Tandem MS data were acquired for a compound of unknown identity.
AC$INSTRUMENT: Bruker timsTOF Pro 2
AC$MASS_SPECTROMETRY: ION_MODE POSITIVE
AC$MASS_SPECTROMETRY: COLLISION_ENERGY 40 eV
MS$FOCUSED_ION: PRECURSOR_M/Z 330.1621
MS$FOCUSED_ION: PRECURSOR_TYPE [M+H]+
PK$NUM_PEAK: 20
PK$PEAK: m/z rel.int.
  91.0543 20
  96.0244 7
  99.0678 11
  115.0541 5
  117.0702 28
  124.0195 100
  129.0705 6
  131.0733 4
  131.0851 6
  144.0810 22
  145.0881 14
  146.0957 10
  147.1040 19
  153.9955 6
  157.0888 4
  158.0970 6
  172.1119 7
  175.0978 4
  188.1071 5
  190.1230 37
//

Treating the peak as [M+H]+ leaves a neutral of 330.1621 - 1.0073 = 329.1548 Da.
For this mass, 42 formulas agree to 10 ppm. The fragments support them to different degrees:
C15H21F2N3O3 -0.8 ppm, 100%
C16H25FNO3P -2.4 ppm, 100%
C18H20FN3O2 +2.6 ppm, 98%
Fragment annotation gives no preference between C18H20FN3O2 and C15H21F2N3O3; C18H20FN3O2 is the formula (+2.6 ppm, RDBE 10).
Identify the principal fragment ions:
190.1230 C12H16NO+, loss of C6H5FN2O
147.1040 C10H13N+, loss of C8H8FN2O2
145.0881 C10H11N+, loss of C8H10FN2O2
144.0810 C10H10N+, loss of C8H11FN2O2
124.0195 C6H3FNO+, loss of C12H18N2O
117.0702 C9H9+, loss of C9H12FN3O2
91.0543 C7H7+, loss of C11H14FN3O2; benzyl/tropylium
ID: CN1CCOC(CNC(=O)c2ccncc2F)C1c1ccccc1  FORMULA: C18H20FN3O2
